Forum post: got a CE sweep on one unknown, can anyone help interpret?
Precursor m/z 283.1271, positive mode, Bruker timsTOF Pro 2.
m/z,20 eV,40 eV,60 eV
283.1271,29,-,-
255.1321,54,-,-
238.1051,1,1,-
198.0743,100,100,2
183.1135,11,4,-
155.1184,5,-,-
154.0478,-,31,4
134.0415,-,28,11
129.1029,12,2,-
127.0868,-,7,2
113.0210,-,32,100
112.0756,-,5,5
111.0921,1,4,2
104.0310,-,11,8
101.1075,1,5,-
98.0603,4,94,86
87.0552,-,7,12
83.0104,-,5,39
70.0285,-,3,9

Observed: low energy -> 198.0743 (C7H11F3NO2+) base peak; high energy -> 113.0210 (C3H4F3O+) base peak.
- What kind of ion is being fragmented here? [M+H]+
- Give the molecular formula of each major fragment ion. 255.1321 C10H18F3N2O2+, 198.0743 C7H11F3NO2+, 154.0478 C5H7F3NO+, 134.0415 C5H6F2NO+, 129.1029 C6H13N2O+, 113.0210 C3H4F3O+, 104.0310 C4H4F2N+, 98.0603 C5H8NO+
- Candidate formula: C11H17F3N2O3
- Report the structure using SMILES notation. CCC1C(=O)NCCN1C(=O)CCOCC(F)(F)F
